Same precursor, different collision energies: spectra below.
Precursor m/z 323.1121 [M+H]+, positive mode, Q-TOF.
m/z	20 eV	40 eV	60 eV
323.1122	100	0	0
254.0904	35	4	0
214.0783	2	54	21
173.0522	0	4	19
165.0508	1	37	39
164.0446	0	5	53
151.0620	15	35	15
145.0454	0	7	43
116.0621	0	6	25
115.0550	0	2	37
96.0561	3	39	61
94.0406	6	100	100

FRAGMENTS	165.0508 C10H7F2+; 151.0620 C6H7N4O+; 145.0454 C10H6F+; 96.0561 C4H6N3+
FORMULA	C15H13F3N4O
SMILES	c1cnc(N)c(C(=O)NC2CC2c2ccccc2C(F)(F)F)n1
